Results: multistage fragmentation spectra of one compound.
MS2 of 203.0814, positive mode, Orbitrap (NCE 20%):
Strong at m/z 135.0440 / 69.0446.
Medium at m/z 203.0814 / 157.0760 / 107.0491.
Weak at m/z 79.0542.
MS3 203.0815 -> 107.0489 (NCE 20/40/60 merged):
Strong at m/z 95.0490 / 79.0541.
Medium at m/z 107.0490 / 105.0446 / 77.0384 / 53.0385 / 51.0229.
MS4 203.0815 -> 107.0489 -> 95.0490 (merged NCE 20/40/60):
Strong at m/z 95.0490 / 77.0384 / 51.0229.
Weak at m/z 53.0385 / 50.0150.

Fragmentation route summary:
C11H11N2O2+ -(C4H4N2O)-> C7H7O+ -(C)-> C6H7O+
Question: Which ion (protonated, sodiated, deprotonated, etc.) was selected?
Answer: [M+H]+
Question: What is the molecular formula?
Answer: C11H10N2O2
Question: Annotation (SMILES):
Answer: O=C(O)C(c1ccccc1)n1cccn1
